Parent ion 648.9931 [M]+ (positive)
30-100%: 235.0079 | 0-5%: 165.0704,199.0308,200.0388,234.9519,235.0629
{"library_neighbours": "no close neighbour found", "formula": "C31H23Cl6N2O+", "fragments": "235.0079 C13H9Cl2+", "class": "Benzene and substituted derivatives / Diphenylmethanes", "name": "Calmidazolium", "smiles": "c1cc(Cl)cc(Cl)c1COC(C[n+]1ccn(C(c2ccc(Cl)cc2)c2ccc(Cl)cc2)c1)c1ccc(Cl)cc1Cl", "instrument": "Orbitrap ID-X", "collision_energy": "30% (normalized)"}
